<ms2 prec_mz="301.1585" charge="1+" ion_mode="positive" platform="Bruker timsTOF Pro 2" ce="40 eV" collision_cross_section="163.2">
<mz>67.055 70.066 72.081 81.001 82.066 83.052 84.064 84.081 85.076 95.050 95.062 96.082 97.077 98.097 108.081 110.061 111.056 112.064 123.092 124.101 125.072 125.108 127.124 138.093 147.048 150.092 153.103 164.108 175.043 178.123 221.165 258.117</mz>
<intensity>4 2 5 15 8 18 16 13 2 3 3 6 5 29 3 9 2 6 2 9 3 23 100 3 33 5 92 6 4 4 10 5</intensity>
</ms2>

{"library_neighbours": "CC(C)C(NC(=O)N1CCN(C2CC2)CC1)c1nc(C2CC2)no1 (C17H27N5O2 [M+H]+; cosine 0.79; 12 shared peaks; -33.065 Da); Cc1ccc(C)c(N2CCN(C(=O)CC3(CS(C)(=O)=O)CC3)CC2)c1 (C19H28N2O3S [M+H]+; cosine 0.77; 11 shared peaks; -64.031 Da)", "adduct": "[M+H]+", "candidate_formulas": "C14H24N2O3S (+1.5 ppm), C12H26F2N2S2 (+2.3 ppm), C13H26ClFO4 (+2.9 ppm), C15H17FN6 (+4.5 ppm); 29 CHNOPSFCl formulas within 10 ppm", "formula": "C14H24N2O3S", "smiles": "CS(=O)(=O)CC1(CC(=O)N2CCN(C3CC3)CC2)CC1"}
